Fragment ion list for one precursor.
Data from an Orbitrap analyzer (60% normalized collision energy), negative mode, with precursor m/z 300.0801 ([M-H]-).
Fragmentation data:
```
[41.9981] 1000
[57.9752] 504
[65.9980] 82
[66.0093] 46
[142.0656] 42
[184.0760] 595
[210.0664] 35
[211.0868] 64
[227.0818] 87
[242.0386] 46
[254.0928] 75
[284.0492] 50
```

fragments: 284.0492 C14H10N3O2S-, 254.0928 C14H12N3O2-, 242.0386 C12H8N3OS-, 211.0868 C13H11N2O-, 210.0664 C12H8N3O-, 41.9981 CNO-
diagnostic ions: 41.9981 = cyanate
formula: C15H15N3O2S
rdbe: 10
groups: lactam, thioether, benzene ring, pyrimidine
smiles: O=c1nc(SC)[nH]c2c1C(c1ccc(C)cc1)CC(=O)N2
